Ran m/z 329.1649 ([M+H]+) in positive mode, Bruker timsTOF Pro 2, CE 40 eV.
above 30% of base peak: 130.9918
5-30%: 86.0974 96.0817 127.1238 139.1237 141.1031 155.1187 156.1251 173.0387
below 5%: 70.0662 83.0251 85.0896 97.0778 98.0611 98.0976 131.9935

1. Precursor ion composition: C14H25N4O3S+
2. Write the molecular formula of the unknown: C14H24N4O3S
3. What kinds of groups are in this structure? lactam, sulfonamide, piperazine, pyrazole
4. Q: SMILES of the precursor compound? CC1C(C)N(S(=O)(=O)c2cnn(C(C)C)c2)C(C)C(=O)N1C
5. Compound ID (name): 1,3,5,6-tetramethyl-4-{[1-(propan-2-yl)-1H-pyrazol-4-yl]sulfonyl}piperazin-2-one
